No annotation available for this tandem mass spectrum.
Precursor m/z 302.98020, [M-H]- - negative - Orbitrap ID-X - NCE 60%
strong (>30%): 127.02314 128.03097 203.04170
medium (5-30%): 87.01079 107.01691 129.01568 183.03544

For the [M-H]- case the neutral comes to 302.98020 + 1.0073 = 303.9875 Da.
With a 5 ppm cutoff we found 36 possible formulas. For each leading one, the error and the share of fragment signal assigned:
C7H5F5N4S2 -0.3 ppm, 73%
C6H8Cl2F2N6S -0.5 ppm, 80%
C10H7F2N2O3PS -2.7 ppm, 76%
C11H7ClF2N2O2S -3.3 ppm, 100%
C11H7ClF2N2O2S accounts for the largest share of fragment intensity and is selected (-3.3 ppm, RDBE 8).
Fragment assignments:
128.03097 C6H4F2N-, loss of C5H2ClNO2S
127.02314 C6H3F2N-, loss of C5H3ClNO2S
107.01691 C6H2FN-, loss of C5H4ClFNO2S
87.01079 C6HN-, loss of C5H5ClF2NO2S
Structural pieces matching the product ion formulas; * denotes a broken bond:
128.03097 *Nc1ccc(F)c(F)c1
127.02314 *Nc1ccc(F)c(F)c1
Final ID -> O=S(=O)(Nc1ccc(F)c(F)c1)c1cccnc1Cl | C11H7ClF2N2O2S
